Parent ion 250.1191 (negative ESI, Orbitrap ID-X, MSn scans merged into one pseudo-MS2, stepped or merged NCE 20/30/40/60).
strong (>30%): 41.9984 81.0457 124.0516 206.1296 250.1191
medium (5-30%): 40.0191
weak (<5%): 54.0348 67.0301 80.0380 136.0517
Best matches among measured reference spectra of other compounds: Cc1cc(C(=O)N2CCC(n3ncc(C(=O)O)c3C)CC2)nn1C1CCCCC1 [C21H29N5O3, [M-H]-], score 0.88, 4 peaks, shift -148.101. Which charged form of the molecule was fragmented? [M-H]-. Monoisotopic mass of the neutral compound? 251.1270. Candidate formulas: C7H18ClN7O (+1.0 ppm), C10H19F2N3S (-1.6 ppm), C12H17N3O3 (-2.4 ppm), C12H20ClF2N (+4.6 ppm). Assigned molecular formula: C12H17N3O3. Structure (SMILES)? Cn1cnc(C(=O)N2CCCC(C)(C(=O)O)C2)c1.
